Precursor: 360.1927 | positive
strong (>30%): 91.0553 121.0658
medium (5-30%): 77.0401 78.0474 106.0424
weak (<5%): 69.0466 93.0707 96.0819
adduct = [M+H]+
candidate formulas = C13H31Cl2N5O2 (-0.2 ppm), C19H25N3O4 (+2.6 ppm), C10H30N7O3PS (-4.0 ppm), C16H29ClF3NO2 (+4.3 ppm), C18H28F2NO2P (+7.9 ppm); 48 CHNOPSFCl formulas within 10 ppm
formula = C19H25N3O4
diagnostic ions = 91.0553 = benzyl/tropylium; 77.0401 = phenyl
groups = amide; alcohol; methoxy; benzene ring; imidazole
smiles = COc1cccc(COCC(=O)NC2CC(Cn3ccnc3)CC2O)c1
instrument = Bruker timsTOF Pro 2
collision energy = 60 eV
ccs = 182.8
